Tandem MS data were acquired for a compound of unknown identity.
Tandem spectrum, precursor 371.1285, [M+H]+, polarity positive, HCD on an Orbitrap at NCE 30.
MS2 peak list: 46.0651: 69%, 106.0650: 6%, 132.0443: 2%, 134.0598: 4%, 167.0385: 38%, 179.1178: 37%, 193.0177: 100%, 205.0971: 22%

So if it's [M+H]+, the molecule itself is 371.1285 - 1.0073 = 370.1212 Da.
Taking C17H18N6O2S from the 58 candidates at 5 ppm (+0.1 ppm error, RDBE 12).
Given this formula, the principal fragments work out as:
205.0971 C11H13N2O2+, loss of C6H6N4S
193.0177 C7H5N4OS+, loss of C10H14N2O
179.1178 C10H15N2O+, loss of C7H4N4OS
167.0385 C6H7N4S+, loss of C11H12N2O2
46.0651 C2H8N+, loss of C15H11N5O2S
Putative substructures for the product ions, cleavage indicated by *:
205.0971 *C(=O)Nc1ccccc1CC(=O)N(C)C
193.0177 *C(=O)Nc1cn[nH]c1-c1nccs1
179.1178 *Nc1ccccc1CC(=O)N(C)C
167.0385 *Nc1cn[nH]c1-c1nccs1
Identified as N,N-dimethyl-2-[2-({[3-(1,3-thiazol-2-yl)-1H-pyrazol-4-yl]carbamoyl}amino)phenyl]acetamide (C17H18N6O2S); SMILES: CN(C)C(=O)Cc1ccccc1NC(=O)Nc1cn[nH]c1-c1nccs1
